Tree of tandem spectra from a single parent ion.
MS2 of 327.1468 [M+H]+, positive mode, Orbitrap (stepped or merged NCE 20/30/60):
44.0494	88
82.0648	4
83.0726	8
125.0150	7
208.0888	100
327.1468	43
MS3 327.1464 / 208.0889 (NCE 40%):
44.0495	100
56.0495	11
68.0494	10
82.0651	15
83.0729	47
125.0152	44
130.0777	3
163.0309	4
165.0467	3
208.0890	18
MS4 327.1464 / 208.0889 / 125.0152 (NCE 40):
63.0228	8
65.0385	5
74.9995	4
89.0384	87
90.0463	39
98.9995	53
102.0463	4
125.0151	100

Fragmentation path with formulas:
C16H24ClN2O3+, minus C4H9NO3 gives C12H15ClN+, minus C5H9N gives C7H6Cl+
{"formula": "C16H23ClN2O3", "smiles": "COC(=O)NCCOC(c1cccc(Cl)c1)C1CCCNC1"}
